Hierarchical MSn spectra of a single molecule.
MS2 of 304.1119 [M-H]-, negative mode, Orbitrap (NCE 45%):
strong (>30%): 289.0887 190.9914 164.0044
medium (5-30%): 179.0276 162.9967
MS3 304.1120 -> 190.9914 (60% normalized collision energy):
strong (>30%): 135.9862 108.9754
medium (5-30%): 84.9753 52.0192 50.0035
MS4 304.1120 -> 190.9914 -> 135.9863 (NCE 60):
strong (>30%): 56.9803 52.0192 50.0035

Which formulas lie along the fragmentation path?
C15H18N3O2S- -(C7H15N)-> C8H3N2O2S- -(C2HNO)-> C6H2NOS-
Question: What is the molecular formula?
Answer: C15H19N3O2S
Question: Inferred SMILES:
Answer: COc1ccc2nc(NC(=O)CC3CCNCC3)sc2c1
